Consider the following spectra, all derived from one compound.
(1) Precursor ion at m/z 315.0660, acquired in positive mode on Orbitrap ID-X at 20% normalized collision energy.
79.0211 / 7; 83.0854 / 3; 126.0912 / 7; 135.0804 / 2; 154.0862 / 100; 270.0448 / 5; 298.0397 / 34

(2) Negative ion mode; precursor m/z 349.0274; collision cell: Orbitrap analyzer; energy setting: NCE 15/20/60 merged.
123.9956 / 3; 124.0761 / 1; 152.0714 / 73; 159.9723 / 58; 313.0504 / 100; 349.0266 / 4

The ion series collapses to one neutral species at 314.0587 from 315.0660 as [M+H]+, 314.0580 from 349.0274 as [M+Cl]-.
Q: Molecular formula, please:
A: C14H16Cl2N2O2
Q: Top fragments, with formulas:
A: from the [M+H]+ precursor, 298.0397 C14H14Cl2NO2+; 270.0448 C13H14Cl2NO+; 154.0862 C8H12NO2+; 126.0912 C7H12NO+; 83.0854 C6H11+
Q: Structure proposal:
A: NC(=O)C1CCCCC1C(=O)Nc1ccc(Cl)c(Cl)c1
Q: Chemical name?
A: Lu AF21934
